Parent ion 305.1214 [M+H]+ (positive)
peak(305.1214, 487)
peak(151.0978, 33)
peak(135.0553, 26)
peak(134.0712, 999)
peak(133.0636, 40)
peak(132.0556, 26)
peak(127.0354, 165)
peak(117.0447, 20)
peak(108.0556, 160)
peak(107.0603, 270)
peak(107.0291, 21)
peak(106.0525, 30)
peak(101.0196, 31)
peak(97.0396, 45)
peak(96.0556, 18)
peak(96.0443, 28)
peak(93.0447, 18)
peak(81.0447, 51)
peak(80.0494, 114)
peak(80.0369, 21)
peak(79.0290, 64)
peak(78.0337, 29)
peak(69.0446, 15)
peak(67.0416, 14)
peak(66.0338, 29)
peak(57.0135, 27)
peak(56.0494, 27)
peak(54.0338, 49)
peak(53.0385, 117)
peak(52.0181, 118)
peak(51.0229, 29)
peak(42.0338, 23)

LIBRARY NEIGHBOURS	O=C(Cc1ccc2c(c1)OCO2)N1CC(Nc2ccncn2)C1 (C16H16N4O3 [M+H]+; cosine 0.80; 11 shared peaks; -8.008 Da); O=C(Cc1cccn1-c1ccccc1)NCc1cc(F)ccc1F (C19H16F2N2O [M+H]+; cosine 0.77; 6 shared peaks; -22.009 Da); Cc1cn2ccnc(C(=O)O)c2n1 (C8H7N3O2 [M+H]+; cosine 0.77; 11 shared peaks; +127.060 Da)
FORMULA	C15H14F2N4O
PRECURSOR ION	C15H15F2N4O+
FRAGMENTS	134.0712 C7H8N3+, 127.0354 C7H5F2+, 107.0603 C6H7N2+
SMILES	O=C(Cc1ccc(F)cc1F)NC1CN(c2cnccn2)C1
INSTRUMENT	Orbitrap ID-X, MSn scans merged into one pseudo-MS2
COLLISION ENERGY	merged NCE 20/30/40/45/60
